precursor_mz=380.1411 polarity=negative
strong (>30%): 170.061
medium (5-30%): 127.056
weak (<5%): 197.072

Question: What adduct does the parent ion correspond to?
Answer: [M-H]-
Question: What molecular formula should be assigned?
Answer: C24H19N3O2
Question: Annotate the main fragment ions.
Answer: 197.072 C12H9N2O-; 170.061 C11H8NO-; 127.056 C10H7-
Question: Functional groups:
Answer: amide, benzene ring, pyridine
Question: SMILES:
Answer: O=C(Nc1ccc(CNC(=O)c2cccc3ccccc23)cc1)c1ccncc1
Question: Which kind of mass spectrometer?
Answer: Bruker timsTOF Pro 2
Question: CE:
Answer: 40 eV
Question: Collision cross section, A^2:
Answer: 205.8
